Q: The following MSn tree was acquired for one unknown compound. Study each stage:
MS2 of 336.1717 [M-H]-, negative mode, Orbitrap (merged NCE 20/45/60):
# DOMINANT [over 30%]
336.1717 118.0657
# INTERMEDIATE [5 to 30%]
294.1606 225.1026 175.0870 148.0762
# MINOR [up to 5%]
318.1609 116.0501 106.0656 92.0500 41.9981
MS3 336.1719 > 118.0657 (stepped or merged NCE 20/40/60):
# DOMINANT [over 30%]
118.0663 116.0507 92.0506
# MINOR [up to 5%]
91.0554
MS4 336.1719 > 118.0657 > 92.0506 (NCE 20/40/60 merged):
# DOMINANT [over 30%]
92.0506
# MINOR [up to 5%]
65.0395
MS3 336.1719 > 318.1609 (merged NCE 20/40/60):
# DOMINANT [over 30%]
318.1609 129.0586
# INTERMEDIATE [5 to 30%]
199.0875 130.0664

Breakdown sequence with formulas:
C20H22N3O2- -(C12H14N2O2)-> C8H8N- -(C2H2)-> C6H6N-
C20H22N3O2- -(H2O)-> C20H20N3O-
{"formula": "C20H23N3O2", "smiles": "CC(=O)Nc1cc(C(=O)N2CCN(c3ccccc3)CC2)ccc1C"}
